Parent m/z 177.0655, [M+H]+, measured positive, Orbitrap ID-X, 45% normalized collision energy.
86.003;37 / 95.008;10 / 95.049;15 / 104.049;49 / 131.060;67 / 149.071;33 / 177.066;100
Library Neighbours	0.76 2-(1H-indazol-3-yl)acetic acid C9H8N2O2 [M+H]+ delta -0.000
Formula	C9H8N2O2
Fragments	149.071 C8H9N2O+, 131.060 C8H7N2+
Neutral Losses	CO (carbon monoxide) to 149.071, CH2O2 (formic acid (or H2O + CO)) to 131.060
Name	7-methylimidazo[1,2-a]pyridine-2-carboxylic acid
Smiles	Cc1ccn2cc(C(=O)O)nc2c1
